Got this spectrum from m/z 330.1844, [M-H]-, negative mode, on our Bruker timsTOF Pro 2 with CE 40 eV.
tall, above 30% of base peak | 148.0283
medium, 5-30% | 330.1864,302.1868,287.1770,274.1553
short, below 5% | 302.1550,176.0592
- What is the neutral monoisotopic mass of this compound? 331.1896
- Assign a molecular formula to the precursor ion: C18H24N3O3-
- Identify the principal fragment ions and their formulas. 287.1770 C17H23N2O2-; 274.1553 C15H20N3O2-; 148.0283 C7H4N2O2-
- Any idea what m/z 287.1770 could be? C17H23N2O2-
- Which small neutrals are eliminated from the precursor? CHNO (isocyanic acid) to 287.1770
- Assigned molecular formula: C18H25N3O3
- Sum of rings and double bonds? 8
- Functional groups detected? amide, lactam, tertiary amine, benzene ring, piperidine
- Structure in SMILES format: CC1Oc2ccc(NC(=O)C3CCCCN3C(C)C)cc2NC1=O
